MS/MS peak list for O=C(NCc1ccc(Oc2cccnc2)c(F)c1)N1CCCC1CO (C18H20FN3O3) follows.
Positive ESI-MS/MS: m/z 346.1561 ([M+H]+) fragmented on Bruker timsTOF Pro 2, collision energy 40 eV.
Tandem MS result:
102.0920(100) "C5H12NO+"
202.0667(68) "C12H9FNO+"
84.0810(45) "C5H10N+"
245.0725(32) "C13H10FN2O2+"
128.0713(8) "C6H10NO2+"
85.0650(7) "C5H9O+"
174.0725(6) "C11H9FN+"
78.0339(5) "C5H4N+"
Collision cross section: 172.6
